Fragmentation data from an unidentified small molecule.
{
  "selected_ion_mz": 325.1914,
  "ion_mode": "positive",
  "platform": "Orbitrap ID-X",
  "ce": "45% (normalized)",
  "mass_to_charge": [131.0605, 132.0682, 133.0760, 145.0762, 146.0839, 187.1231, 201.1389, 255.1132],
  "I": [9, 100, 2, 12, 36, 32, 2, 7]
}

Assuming [M+H]+, what neutral mass results? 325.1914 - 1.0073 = 324.1841 Da.
Of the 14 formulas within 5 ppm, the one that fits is C20H24N2O2 (+1.1 ppm, RDBE 10).
Candidate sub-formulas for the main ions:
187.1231 C12H15N2+, loss of C8H10O2
146.0839 C9H10N2+, loss of C11H15O2
145.0762 C9H9N2+, loss of C11H16O2
132.0682 C8H8N2+, loss of C12H17O2
131.0605 C8H7N2+, loss of C12H18O2
Fragments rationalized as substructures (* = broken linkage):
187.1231 *c1nc2ccccc2n1CC(C)CC
146.0839 *Cc1nc2ccccc2n1C*
145.0762 *Cc1nc2ccccc2n1C*
So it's CCC(C)Cn1c(COc2ccc(OC)cc2)nc2ccccc21, which fits C20H24N2O2.
